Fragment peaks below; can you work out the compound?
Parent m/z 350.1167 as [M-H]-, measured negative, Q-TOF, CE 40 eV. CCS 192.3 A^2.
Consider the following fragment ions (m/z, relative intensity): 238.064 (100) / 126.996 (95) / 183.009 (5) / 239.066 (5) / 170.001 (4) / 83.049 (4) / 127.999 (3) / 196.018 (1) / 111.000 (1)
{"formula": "C18H22ClNO4", "groups": "carboxylic acid; amide; benzene ring; piperidine; aryl chloride", "smiles": "O=C(O)C1CCCN(C(=O)c2cc(Cl)ccc2OC2CCCC2)C1"}
